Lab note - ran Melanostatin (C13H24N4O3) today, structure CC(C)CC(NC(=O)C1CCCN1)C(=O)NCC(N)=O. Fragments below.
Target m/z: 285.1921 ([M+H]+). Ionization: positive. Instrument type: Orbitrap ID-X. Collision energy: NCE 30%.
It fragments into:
70.065 : 100 "C4H8N+"; 86.096 : 13 "C5H12N+"; 171.113 : 5 "C8H15N2O2+"; 183.149 : 46 "C10H19N2O+"; 188.140 : 6 "C8H18N3O2+"; 211.144 : 6 "C11H19N2O2+"
